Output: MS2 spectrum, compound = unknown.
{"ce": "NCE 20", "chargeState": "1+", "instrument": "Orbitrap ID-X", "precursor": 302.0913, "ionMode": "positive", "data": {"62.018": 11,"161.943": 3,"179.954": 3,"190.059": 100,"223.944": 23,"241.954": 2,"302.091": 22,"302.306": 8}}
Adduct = [M+H]+
Neutral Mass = 301.0838
Fragments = 190.059 C7H7F3N3+
Formula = C13H11F4N3O
Groups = benzene ring; pyrimidine; trifluoromethyl; aryl fluoride
Smiles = Fc1ccc(OCCNc2nccc(C(F)(F)F)n2)cc1
